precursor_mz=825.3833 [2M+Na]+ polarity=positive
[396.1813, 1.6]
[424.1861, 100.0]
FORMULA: C22H23N7O
FRAGMENTS: 424.1861 C22H23N7NaO+
INSTRUMENT: Bruker timsTOF Pro 2
COLLISION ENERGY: stepped 20/40/60 eV
CCS: 285.4
